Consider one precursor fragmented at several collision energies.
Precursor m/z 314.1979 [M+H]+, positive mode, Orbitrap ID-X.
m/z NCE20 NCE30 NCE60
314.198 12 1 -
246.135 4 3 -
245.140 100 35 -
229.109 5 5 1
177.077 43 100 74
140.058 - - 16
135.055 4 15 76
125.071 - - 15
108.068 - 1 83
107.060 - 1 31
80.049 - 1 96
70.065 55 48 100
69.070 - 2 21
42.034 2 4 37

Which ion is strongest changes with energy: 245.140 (C13H17N4O+) at the low end, 70.065 (C4H8N+) at the high end.
1. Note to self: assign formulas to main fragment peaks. 245.140 C13H17N4O+; 177.077 C8H9N4O+; 125.071 C6H9N2O+; 108.068 C6H8N2+; 107.060 C6H7N2+; 80.049 C5H6N+; 70.065 C4H8N+; 69.070 C5H9+
2. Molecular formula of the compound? C17H23N5O
3. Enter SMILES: CN(c1cc(-c2nc(C3(N)CCC3)no2)ccn1)C1CCCC1
